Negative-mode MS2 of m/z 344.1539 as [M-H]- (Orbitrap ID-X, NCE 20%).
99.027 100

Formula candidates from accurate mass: C16H27NO5S (+0.5 ppm), C17H23N5OS (-3.3 ppm), C12H26F2N3O4P (-5.0 ppm); 25 CHNOPSFCl formulas within 5 ppm. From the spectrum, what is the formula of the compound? C17H23N5OS. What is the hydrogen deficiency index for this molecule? 9. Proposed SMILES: CCCc1nnsc1C(=O)NCC1CCN(c2ccncc2)CC1.
